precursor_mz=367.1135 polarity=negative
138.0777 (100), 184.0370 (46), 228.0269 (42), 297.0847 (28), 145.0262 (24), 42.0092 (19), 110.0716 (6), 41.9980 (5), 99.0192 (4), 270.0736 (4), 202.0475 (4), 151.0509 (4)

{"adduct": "[M-H]-", "neutral_mass": "368.1209", "formula": "C15H15F3N6O2", "fragments": "297.0847 C14H12F3N2O2-, 270.0736 C13H11F3NO2-, 151.0509 C7H7N2O2-, 41.9980 CNO-", "diagnostic_ions": "41.9980 = cyanate", "smiles": "O=C(NCC(=O)N1CCCC1c1nn[nH]n1)c1ccc(C(F)(F)F)cc1", "instrument": "Orbitrap ID-X", "collision_energy": "NCE 45%"}
